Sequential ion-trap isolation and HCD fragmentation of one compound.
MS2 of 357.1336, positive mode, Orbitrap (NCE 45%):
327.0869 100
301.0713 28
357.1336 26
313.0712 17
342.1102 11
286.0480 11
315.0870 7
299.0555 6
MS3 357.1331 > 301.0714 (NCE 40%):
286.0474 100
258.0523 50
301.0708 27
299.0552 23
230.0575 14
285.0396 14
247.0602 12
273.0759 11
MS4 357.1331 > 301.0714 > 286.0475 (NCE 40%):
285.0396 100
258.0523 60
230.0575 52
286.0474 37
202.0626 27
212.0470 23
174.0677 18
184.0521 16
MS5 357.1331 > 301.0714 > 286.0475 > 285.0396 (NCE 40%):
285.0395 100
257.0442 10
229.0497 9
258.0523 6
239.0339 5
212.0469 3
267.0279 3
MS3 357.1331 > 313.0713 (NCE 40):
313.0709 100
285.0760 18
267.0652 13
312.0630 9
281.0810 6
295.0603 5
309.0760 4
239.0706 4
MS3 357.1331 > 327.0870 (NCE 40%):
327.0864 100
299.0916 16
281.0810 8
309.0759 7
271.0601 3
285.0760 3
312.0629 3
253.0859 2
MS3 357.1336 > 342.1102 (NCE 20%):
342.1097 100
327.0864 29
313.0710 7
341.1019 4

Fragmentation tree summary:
C20H21O6+ -(C4H8)-> C16H13O6+ -(CH3)-> C15H10O6+ -(H)-> C15H9O6+
C20H21O6+ -(C3H8)-> C17H13O6+
C20H21O6+ -(C2H6)-> C18H15O6+
C20H21O6+ -(CH3)-> C19H18O6+
PRECURSOR_TYPE: [M+H]+
Anyone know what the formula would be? C20H20O6
Tentative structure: COC1=C(O)c2c(O)c3c(c4c(C)cc(O)c(c24)C1=O)OC(C)C3(C)C
Annotated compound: (+/-)-Deoxyherqueinone
